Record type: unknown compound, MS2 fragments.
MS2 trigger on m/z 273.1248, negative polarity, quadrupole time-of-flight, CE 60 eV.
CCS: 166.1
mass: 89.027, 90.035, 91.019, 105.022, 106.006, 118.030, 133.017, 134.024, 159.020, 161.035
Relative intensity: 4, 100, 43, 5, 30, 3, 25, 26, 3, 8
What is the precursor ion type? [M-H]-. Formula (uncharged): C15H18N2O3. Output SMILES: CC(C)C1(CNC(=O)c2cccc3oc(=O)[nH]c23)CC1.
